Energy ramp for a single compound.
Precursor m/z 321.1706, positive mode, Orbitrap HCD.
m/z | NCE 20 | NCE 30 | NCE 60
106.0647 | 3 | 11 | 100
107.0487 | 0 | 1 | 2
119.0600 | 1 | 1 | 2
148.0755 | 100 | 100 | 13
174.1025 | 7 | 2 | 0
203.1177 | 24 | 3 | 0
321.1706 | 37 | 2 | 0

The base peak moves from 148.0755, C9H10NO+, at the lowest energy to 106.0647, C7H8N+, at the highest.
State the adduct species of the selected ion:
[M+H]+
For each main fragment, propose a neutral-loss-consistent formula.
203.1177 C12H15N2O+, 148.0755 C9H10NO+, 106.0647 C7H8N+
What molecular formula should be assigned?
C19H20N4O
SMILES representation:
c1(CN2CC(n3cnc4ccccc43)C2)ccc(NC(C)=O)cc1
